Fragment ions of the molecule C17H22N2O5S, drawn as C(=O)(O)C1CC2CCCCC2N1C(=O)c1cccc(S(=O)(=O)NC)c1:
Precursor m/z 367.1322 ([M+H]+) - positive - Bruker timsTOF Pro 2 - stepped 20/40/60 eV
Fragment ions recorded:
Mass | abundance | ion
---: | ---: | ---:
75.023 | 6 | C6H3+
77.039 | 4 | C6H5+
79.054 | 3 | C6H7+
81.070 | 4 | C6H9+
94.065 | 5 | C6H8N+
105.034 | 9 | C7H5O+
107.086 | 3 | C8H11+
120.044 | 2 | C7H6NO+
121.028 | 3 | C7H5O2+
122.060 | 22 | C7H8NO+
124.112 | 20 | C8H14N+
135.081 | 3 | C9H11O+
168.996 | 13 | C7H5O3S+
170.027 | 11 | C7H8NO2S+
198.022 | 100 | C8H8NO3S+
200.020 | 6 | 
215.049 | 7 | 
321.128 | 49 | C16H21N2O3S+
323.126 | 4 | 
367.133 | 25 | C17H23N2O5S+
CCS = 185.9
